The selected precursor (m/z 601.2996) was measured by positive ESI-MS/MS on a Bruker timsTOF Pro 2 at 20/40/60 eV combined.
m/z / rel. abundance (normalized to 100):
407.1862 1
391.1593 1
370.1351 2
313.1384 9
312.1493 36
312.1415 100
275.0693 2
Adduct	[2M+Na]+
Formula	C14H19N5O2
